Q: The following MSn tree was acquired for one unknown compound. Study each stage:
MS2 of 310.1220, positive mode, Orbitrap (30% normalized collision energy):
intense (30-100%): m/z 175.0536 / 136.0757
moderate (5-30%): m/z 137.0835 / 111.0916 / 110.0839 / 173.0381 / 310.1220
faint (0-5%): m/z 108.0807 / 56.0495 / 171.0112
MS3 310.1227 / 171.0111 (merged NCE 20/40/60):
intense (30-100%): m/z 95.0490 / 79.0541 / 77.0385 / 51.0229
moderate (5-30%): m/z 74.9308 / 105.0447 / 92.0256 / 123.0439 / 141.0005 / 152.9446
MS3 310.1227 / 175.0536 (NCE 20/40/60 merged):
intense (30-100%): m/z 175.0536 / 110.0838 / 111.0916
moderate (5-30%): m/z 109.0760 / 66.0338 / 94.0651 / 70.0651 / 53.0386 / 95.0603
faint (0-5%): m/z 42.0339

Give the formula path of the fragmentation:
C14H20N3O3S+, minus C7H13N3 gives C7H7O3S+
C14H20N3O3S+, minus C8H9NO gives C6H11N2O2S+
{"adduct": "[M+H]+", "formula": "C14H19N3O3S", "smiles": "CCc1ccc(O)c(NS(=O)(=O)c2c(C)nn(C)c2C)c1"}
